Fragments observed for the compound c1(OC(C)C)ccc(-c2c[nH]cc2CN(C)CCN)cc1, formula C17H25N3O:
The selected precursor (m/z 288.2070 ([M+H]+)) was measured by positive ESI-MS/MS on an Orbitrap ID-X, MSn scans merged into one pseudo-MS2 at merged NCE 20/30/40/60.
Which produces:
tall (> 30 %): 75.0915; 145.0647; 172.0757; 214.1227. medium (5–30 %): 58.0650; 115.0541; 117.0698.
